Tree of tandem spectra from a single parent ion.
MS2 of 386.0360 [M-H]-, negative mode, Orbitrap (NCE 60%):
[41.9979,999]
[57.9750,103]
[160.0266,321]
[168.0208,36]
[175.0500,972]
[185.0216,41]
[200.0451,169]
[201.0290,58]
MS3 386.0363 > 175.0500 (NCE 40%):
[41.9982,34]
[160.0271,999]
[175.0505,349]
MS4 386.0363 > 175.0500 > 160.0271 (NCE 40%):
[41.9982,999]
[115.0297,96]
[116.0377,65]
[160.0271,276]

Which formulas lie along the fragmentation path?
C18H13ClN3O3S- -(C9H6ClNOS)-> C9H7N2O2- -(CH3)-> C8H4N2O2-
- Candidate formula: C18H14ClN3O3S
- SMILES: Cc1ccc(C(=O)NC(=S)Nc2ccc3c(c2)C(=O)N(C)C3=O)cc1Cl
